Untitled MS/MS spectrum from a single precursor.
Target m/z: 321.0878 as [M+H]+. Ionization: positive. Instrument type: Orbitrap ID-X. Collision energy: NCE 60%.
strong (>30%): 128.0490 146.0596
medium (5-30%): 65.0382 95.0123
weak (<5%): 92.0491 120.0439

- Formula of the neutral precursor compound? C18H12N2O4
- Proposed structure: O=C(OCc1cc(-c2ccco2)on1)c1ccc2ccccc2n1
